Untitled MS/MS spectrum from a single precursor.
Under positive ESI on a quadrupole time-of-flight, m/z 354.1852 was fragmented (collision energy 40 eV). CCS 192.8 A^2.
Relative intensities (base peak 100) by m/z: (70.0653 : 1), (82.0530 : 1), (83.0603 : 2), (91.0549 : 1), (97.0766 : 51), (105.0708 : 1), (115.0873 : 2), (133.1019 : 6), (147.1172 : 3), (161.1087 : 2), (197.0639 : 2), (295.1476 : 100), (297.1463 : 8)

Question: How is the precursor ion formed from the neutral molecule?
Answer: [M+H]+
Question: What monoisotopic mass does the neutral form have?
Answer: 353.1773
Question: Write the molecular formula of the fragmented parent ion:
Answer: C17H28N3O3S+
Question: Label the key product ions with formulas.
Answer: 295.1476 C15H23N2O2S+, 133.1019 C10H13+, 97.0766 C5H9N2+
Question: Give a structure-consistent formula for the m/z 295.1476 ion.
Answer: C15H23N2O2S+
Question: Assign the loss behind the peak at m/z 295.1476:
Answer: C2H5NO
Question: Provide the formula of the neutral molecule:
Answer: C17H27N3O3S
Question: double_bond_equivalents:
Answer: 6
Question: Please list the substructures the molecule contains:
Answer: amide, tertiary amine, sulfonamide, benzene ring, piperazine
Question: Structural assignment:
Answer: c1cc(C(C)CC)ccc1S(=O)(=O)N1CCN(CCC(N)=O)CC1
